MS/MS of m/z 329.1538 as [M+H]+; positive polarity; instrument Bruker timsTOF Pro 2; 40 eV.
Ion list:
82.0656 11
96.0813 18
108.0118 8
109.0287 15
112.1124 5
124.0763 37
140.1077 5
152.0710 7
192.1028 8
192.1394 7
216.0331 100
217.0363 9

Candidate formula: C15H24N2O4S
Functional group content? amide; sulfonamide; piperidine; furan
Deduced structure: CCC1CCCN(C(=O)c2cc(S(=O)(=O)N(C)C)oc2C)C1
Compound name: 4-(3-ethylpiperidine-1-carbonyl)-N,N,5-trimethylfuran-2-sulfonamide
